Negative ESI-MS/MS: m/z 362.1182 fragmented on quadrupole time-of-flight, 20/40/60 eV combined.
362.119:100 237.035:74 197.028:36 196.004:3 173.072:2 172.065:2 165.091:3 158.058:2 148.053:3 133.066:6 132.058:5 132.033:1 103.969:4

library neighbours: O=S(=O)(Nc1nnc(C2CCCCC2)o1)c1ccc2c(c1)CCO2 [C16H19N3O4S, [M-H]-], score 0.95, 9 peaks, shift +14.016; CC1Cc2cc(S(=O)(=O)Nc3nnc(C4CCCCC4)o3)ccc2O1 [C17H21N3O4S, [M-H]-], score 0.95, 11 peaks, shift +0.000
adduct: [M-H]-
formula: C17H21N3O4S
precursor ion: C17H20N3O4S-
fragments: 197.028 C9H9O3S-, 133.066 C9H9O-, 132.058 C7H6N3-
rdbe: 9
name: N-[5-(cyclopentylmethyl)-1,3,4-oxadiazol-2-yl]-2-methyl-2,3-dihydro-1-benzofuran-5-sulfonamide
smiles: c12ccc(S(=O)(=O)Nc3nnc(CC4CCCC4)o3)cc1CC(C)O2
